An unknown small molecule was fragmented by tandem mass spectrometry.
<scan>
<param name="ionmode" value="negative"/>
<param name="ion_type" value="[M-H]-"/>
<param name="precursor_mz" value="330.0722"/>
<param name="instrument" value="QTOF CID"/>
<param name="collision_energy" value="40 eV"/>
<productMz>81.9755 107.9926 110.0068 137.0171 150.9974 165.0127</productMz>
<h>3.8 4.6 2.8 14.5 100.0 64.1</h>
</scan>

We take [M-H]-, so the intact neutral weighs 330.0722 + 1.0073 = 331.0795 Da.
Exam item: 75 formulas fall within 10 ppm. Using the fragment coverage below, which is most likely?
C9H14FN9S2 -0.9 ppm, 100%
C16H14FN3O2S +1.2 ppm, 100%
C11H17F4N3S2 -1.6 ppm, 100%
C19H13N3OS +4.7 ppm, 100%
C16H17N3OS2 -5.5 ppm, 100%
Fragment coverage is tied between C16H14FN3O2S and C9H14FN9S2; the assignment is C16H14FN3O2S (+1.2 ppm, RDBE 11).
How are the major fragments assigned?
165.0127 C7H5N2OS-, loss of C9H8FNO
150.9974 C6H3N2OS-, loss of C10H10FNO
137.0171 C6H5N2S-, loss of C10H8FNO2
Rough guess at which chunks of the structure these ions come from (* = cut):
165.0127 *Cn1cnc2ccsc2c1=O
150.9974 *n1cnc2ccsc2c1=O
The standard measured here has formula C16H14FN3O2S and structure O=C(Cn1cnc2ccsc2c1=O)NCCc1ccc(F)cc1.
